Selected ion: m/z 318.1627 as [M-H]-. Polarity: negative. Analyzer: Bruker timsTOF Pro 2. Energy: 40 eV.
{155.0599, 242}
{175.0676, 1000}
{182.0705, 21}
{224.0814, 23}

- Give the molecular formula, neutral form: C17H22FN3O2
- For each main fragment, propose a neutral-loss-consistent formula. 175.0676 C10H8FN2-; 155.0599 C10H7N2-
- Compound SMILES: CCOC(CC)C(=O)NCc1ccc(-n2ccnc2C)c(F)c1
